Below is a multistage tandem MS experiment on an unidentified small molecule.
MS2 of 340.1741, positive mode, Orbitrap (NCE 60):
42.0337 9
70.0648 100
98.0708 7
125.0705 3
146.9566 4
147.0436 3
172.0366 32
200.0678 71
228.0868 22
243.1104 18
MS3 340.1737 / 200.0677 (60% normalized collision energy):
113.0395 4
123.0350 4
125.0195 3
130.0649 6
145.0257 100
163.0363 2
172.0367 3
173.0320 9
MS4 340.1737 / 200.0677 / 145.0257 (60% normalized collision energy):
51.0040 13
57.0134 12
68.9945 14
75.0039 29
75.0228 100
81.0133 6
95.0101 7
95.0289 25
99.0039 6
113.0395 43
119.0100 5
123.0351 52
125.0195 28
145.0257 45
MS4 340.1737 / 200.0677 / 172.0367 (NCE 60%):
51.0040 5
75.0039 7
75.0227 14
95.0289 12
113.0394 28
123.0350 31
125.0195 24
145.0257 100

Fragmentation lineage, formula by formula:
C16H21F3N5+, minus C6H12N4 gives C10H9F3N+, minus C3H5N gives C7H4F3+
C16H21F3N5+, minus C6H12N4 gives C10H9F3N+, minus C2H4 gives C8H5F3N+
- Ionization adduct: [M+H]+
- Formula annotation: C16H20F3N5
- Give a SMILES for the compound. c1(CN2CCN(c3cccc(C(F)(F)F)c3)CC2)nnc(C)n1C
